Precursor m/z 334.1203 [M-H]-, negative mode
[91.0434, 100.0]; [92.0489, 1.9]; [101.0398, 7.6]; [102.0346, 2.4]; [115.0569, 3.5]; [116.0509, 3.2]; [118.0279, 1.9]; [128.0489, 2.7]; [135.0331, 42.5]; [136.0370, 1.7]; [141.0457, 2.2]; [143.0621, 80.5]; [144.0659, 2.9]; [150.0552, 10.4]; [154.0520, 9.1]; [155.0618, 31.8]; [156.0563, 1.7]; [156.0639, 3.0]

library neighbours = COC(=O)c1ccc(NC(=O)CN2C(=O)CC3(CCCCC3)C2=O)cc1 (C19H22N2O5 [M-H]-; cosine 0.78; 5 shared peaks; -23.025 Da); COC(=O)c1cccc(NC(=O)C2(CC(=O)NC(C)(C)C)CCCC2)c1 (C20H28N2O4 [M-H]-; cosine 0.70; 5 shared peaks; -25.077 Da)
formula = C19H17N3O3
smiles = COC(=O)c1ccc(NC(=O)Cn2cc(-c3ccccc3)cn2)cc1
instrument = Bruker timsTOF Pro 2
collision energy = 60 eV
ccs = 190.4
